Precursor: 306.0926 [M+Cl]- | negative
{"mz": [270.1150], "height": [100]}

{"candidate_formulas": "C14H14FN5 (-0.5 ppm), C11H23F2NS2 (-2.9 ppm), C11H15F2N5O (-4.7 ppm); 8 CHNOPSFCl formulas within 5 ppm", "formula": "C14H14FN5", "precursor_ion": "C14H14ClFN5-", "fragments": "270.1150 C14H13FN5-", "smiles": "Cc1c(CNc2ncnc3ccc(F)cc23)cnn1C", "instrument": "Orbitrap ID-X", "collision_energy": "15% (normalized)"}
